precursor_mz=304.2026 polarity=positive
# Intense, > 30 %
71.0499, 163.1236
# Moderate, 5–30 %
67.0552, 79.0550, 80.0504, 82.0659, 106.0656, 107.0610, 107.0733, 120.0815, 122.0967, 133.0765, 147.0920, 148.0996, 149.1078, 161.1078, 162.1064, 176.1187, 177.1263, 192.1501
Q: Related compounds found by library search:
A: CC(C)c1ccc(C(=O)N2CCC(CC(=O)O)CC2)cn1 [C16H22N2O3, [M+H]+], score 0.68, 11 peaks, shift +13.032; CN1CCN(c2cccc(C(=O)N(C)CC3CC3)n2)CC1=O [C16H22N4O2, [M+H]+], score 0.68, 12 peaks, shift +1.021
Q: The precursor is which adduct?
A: [M+H]+
Q: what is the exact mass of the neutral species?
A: 303.1947
Q: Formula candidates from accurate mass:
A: C10H25N9S (-0.1 ppm), C14H26FN3O3 (-1.6 ppm), C17H25N3O2 (+2.1 ppm), C10H22FN9O (+7.2 ppm); 10 CHNOPSFCl formulas within 10 ppm
Q: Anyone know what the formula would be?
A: C17H25N3O2
Q: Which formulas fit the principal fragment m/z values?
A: 176.1187 C10H14N3+; 163.1236 C10H15N2+; 122.0967 C8H12N+; 120.0815 C8H10N+; 107.0733 C7H9N+; 107.0610 C6H7N2+; 80.0504 C5H6N+; 71.0499 C4H7O+
Q: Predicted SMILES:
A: CC(C)(C)c1ncc2c(n1)CCN(CC1(CC(=O)O)CC1)C2
Q: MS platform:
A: Bruker timsTOF Pro 2
Q: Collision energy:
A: 60 eV
Q: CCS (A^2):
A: 181.8
